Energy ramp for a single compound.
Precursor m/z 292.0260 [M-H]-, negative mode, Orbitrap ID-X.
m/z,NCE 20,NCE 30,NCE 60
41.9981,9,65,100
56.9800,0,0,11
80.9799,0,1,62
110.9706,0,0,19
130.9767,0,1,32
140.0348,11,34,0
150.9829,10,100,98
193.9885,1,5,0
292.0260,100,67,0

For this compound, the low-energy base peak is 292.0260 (C11H9F3NO3S-) and the high-energy base peak is 41.9981 (CNO-).
FRAGMENTS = 150.9829 C5H2F3S-, 130.9767 C5HF2S-, 110.9706 C5FS-, 80.9799 C4HS-, 41.9981 CNO-
FORMULA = C11H10F3NO3S
NAME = 1-({[4-(trifluoromethyl)thiophen-3-yl]formamido}methyl)cyclopropane-1-carboxylic acid
SMILES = O=C(NCC1(C(=O)O)CC1)c1cscc1C(F)(F)F
